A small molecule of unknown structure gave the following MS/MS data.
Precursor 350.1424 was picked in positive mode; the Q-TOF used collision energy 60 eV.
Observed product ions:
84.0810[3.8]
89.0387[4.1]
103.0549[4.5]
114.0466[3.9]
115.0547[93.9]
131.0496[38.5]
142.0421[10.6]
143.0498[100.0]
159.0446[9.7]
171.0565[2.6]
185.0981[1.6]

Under [M+H]+, neutral M equals 350.1424 - 1.0073 = 349.1351 Da.
Within 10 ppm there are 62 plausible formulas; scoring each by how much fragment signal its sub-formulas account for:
C16H17F2N5O2 +0.3 ppm, 100%
C18H23NO4S +1.0 ppm, 100%
C17H21FN3O2P -1.2 ppm, 100%
C11H18ClF2N9 +2.7 ppm, 100%
C19H16FN5O +3.5 ppm, 100%
Explained-intensity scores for C18H23NO4S and C16H17F2N5O2 are indistinguishable; the molecular formula is C18H23NO4S (+1.0 ppm, RDBE 8).
Peak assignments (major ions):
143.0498 C10H7O+, loss of C8H17NO3S
142.0421 C10H6O+, loss of C8H18NO3S
115.0547 C9H7+, loss of C9H17NO4S
114.0466 C9H6+, loss of C9H18NO4S
84.0810 C5H10N+, loss of C13H14O4S
The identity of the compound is c1cc(OCCC)cc2ccc(S(=O)(=O)NCC3CCCO3)cc12, formula C18H23NO4S.
